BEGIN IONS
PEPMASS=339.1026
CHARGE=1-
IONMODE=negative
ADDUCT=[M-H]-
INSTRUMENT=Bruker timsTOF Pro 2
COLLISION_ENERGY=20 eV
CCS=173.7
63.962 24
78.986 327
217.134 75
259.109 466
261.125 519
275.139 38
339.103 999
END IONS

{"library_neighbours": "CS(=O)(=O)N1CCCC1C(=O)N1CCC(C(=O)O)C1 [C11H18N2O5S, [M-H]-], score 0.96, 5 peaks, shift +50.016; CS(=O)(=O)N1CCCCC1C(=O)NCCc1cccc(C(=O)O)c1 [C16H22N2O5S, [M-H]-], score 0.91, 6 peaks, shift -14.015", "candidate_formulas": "C11H16F4N6S (+1.6 ppm), C15H20N2O5S (+1.7 ppm), C18H19F3OS (-2.9 ppm); 82 CHNOPSFCl formulas within 10 ppm", "formula": "C15H20N2O5S", "fragments": "261.125 C14H17N2O3-, 259.109 C14H15N2O3-, 78.986 CH3O2S-", "rdbe": "7", "groups": "carboxylic acid; amide; sulfonamide; benzene ring; pyrrolidine", "smiles": "CS(=O)(=O)N1CCCC1C(=O)NCCc1cccc(C(=O)O)c1", "name": "3-{2-[(1-methanesulfonylpyrrolidin-2-yl)formamido]ethyl}benzoic acid"}
